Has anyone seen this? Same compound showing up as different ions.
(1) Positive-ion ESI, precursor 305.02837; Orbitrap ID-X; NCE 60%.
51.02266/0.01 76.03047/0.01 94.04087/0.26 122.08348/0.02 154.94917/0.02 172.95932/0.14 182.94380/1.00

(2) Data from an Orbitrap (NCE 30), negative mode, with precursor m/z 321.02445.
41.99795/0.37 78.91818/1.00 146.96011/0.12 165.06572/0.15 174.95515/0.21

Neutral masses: 322.0317 from 305.02837 as [M+H-H2O]+, 322.0317 from 321.02445 as [M-H]-.
FORMULA: C14H15BrN2O2
FRAGMENTS: from the [M-H]- precursor, 41.99795 CNO-
SMILES: Cn1cccc1C(O)CNC(=O)c1ccccc1Br
